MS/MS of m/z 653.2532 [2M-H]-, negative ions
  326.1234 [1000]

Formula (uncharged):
C14H16F3N5O
Determine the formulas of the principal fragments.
326.1234 C14H15F3N5O-
Equivalents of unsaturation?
8
Which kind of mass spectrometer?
Bruker timsTOF Pro 2
Which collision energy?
20 eV
Collision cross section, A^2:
239.2
